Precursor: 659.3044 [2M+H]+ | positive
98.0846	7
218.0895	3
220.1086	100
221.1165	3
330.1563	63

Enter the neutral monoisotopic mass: 329.1488. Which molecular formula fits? C16H19N5O3. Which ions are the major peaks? 330.1563 C16H20N5O3+; 220.1086 C11H14N3O2+; 98.0846 C5H10N2+. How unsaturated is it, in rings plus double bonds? 10. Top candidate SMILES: CN1CCN(C(=O)c2cncc(O)c2)CC1c1nc(C2CC2)no1. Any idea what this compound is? 5-[3-(3-cyclopropyl-1,2,4-oxadiazol-5-yl)-4-methylpiperazine-1-carbonyl]pyridin-3-ol. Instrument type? Bruker timsTOF Pro 2. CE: 20/40/60 eV combined. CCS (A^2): 250.0.
